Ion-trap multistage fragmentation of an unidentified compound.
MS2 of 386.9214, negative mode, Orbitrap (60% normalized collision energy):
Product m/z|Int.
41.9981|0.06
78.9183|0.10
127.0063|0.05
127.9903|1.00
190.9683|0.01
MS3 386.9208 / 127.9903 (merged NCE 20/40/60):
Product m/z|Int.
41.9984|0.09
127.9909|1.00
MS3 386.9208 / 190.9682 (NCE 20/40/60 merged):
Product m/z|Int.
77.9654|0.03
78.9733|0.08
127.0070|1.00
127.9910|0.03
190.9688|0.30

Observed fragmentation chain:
C13H9BrClN2O3S-, minus C8H5BrO gives C5H4ClN2O2S-
1. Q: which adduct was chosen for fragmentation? [M-H]-
2. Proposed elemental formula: C13H10BrClN2O3S
3. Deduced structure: O=C(Cc1ccc(Br)cc1)NS(=O)(=O)c1ccc(Cl)cn1
